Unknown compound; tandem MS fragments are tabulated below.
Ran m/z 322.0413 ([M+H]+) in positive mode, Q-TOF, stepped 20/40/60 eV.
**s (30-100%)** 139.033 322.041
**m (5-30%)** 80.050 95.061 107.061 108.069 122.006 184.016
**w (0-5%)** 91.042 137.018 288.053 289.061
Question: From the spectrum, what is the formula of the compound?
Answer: C10H10F3N5S2
Question: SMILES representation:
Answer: Nc1cccc(CSc2nnc(NCC(F)(F)F)s2)n1
